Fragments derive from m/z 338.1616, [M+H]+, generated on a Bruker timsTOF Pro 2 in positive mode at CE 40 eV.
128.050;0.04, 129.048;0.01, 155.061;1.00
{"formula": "C18H19N5O2", "fragments": "155.061 C10H7N2+, 128.050 C9H6N+", "groups": "tertiary amine; nitrile; pyridine; morpholine", "smiles": "Cc1noc(C2CN(Cc3cn4ccccc4c3C#N)CC(C)O2)n1"}
